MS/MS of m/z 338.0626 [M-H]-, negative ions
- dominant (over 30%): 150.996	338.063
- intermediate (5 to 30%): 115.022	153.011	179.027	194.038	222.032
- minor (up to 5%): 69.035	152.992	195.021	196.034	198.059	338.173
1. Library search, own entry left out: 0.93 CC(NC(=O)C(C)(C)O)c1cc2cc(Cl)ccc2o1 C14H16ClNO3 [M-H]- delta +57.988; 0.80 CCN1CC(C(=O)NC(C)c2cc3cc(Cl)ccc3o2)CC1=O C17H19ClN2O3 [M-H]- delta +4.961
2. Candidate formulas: C10H17ClF3NO6 (+0.7 ppm), C16H18ClNO3S (+0.8 ppm), C12H18ClNO8 (-6.5 ppm), C11H16Cl2FN5O2 (+9.9 ppm); 96 CHNOPSFCl formulas within 10 ppm
3. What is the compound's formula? C16H18ClNO3S
4. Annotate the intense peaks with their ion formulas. 194.038 C10H9ClNO-, 153.011 C8H6ClO-, 150.996 C8H4ClO-
5. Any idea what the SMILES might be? CC(NC(=O)C1(O)CCSCC1)c1cc2cc(Cl)ccc2o1
6. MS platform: Bruker timsTOF Pro 2
7. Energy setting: stepped 20/40/60 eV
8. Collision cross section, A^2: 182.8
